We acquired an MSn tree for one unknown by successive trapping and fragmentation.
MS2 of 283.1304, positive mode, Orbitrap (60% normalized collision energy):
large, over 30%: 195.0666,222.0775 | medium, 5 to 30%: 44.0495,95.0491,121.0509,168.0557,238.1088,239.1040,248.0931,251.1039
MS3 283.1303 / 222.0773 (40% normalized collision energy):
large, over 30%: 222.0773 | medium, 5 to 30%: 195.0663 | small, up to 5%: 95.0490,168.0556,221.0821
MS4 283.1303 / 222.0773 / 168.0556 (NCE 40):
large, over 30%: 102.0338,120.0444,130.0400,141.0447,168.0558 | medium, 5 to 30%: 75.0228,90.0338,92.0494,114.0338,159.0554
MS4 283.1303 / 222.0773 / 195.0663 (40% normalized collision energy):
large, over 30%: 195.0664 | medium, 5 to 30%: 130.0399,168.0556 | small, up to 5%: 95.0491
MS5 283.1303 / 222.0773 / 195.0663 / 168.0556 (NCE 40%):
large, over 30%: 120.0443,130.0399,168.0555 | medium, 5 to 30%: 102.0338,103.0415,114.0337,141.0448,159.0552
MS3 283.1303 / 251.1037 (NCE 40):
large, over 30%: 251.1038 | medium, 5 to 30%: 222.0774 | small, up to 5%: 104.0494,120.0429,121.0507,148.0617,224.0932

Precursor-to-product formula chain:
C14H15N6O+, minus C2H7NO gives C12H8N5+, minus C2H2N2 gives C10H6N3+
C14H15N6O+, minus C2H7NO gives C12H8N5+, minus CHN gives C11H7N4+, minus CHN gives C10H6N3+
C14H15N6O+, minus CH4O gives C13H11N6+
Note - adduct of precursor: [M+H]+. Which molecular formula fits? C14H14N6O. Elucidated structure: OCCNc1nc(Nc2ccccc2)nc2nccnc12.
